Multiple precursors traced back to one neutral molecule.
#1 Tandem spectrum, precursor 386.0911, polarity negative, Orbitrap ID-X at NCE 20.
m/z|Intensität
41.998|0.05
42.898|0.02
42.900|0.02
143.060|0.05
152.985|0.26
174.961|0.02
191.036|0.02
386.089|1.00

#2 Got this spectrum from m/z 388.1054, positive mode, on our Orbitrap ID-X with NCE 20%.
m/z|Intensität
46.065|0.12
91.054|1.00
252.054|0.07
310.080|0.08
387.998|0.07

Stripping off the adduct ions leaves 387.0984 from 386.0911 as [M-H]-; 387.0981 from 388.1054 as [M+H]+.
- Which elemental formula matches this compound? C19H18ClN3O4
- Main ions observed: from the [M-H]- precursor, 41.998 CNO-
- Give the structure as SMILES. O=C1Nc2nc(Cl)ccc2C2(CCN(C(=O)OCc3ccccc3)CC2)O1
